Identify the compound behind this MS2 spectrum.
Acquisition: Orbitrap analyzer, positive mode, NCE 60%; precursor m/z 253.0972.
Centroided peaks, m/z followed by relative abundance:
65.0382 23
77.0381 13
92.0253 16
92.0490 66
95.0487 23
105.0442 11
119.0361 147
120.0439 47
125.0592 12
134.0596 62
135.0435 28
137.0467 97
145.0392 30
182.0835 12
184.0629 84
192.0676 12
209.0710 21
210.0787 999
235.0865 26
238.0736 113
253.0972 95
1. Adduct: [M+H]+
2. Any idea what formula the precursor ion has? C15H13N2O2+
3. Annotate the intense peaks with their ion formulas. 238.0736 C14H10N2O2+, 210.0787 C13H10N2O+
4. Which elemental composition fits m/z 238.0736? C14H10N2O2+
5. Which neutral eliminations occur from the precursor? CH3 (a methyl radical) to 238.0736
6. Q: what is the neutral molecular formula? C15H12N2O2
7. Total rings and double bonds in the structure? 11
8. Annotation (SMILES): c1ccc2c(=O)nc(-c3cccc(OC)c3)[nH]c2c1
9. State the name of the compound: 2-(3-methoxyphenyl)quinazolin-4(3H)-one
